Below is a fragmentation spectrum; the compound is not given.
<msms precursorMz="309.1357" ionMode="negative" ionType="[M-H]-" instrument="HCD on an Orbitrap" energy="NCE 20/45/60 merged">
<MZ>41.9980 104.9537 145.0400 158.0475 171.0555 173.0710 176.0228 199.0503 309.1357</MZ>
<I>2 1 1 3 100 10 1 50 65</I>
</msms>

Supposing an [M-H]- ion, M works out to 309.1357 + 1.0073 = 310.1430 Da.
Within 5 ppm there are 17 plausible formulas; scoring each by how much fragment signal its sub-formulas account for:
C17H18N4O2 0.0 ppm, 98%
C8H20FN8O2P -0.4 ppm, 98%
C9H20ClFN8O -0.9 ppm, 98%
C14H19FN4O3 -3.7 ppm, 69%
C10H15FN10O +5.0 ppm, 69%
Result: C17H18N4O2 (0.0 ppm, RDBE 11). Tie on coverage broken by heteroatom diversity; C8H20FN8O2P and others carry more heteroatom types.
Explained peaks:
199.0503 C11H7N2O2-, loss of C6H10N2
173.0710 C10H9N2O-, loss of C7H8N2O
171.0555 C10H7N2O-, loss of C7H10N2O
158.0475 C9H6N2O-, loss of C8H11N2O
Candidate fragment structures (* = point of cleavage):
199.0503 *C(=O)CCc1nc(=O)c2ccccc2[nH]1
173.0710 *CCc1nc(=O)c2ccccc2[nH]1
171.0555 *CCc1nc(=O)c2ccccc2[nH]1
158.0475 *Cc1nc(=O)c2ccccc2[nH]1
Spectrum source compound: Cn1cccc1CNC(=O)CCc1nc(=O)c2ccccc2[nH]1, C17H18N4O2.
